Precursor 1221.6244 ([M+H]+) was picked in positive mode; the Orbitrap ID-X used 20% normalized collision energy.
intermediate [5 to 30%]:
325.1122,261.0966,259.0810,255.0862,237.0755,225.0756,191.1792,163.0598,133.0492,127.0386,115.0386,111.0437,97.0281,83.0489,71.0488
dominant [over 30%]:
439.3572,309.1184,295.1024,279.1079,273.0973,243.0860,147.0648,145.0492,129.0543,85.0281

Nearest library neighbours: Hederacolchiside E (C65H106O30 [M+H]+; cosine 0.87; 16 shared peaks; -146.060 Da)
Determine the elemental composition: C59H96O26
Key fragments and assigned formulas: 309.1184 C12H21O9+; 279.1079 C11H19O8+; 129.0543 C6H9O3+
Tentative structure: CC1OC(OC2C(CO)OC(OCC3OC(OC(=O)C45CCC(C)(C)CC4C4=CCC6C7(C)CCC(OC8OCC(O)C(O)C8OC8OC(CO)C(O)C(O)C8O)C(C)(C)C7CCC6(C)C4(C)CC5)C(O)C(O)C3O)C(O)C2O)C(O)C(O)C1O
Which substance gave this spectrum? Ciwujianoside A1
